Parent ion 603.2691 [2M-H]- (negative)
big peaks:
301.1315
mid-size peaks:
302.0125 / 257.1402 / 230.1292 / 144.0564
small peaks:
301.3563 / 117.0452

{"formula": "C15H18N4O3", "precursor_ion": "C30H35N8O6-", "fragments": "301.1315 C15H17N4O3-; 257.1402 C14H17N4O-; 144.0564 C8H6N3-", "smiles": "CCC(C)C(NC(=O)c1cnn(-c2cccnc2)c1)C(=O)O", "instrument": "Bruker timsTOF Pro 2", "collision_energy": "stepped 20/40/60 eV", "ccs": "260.7"}
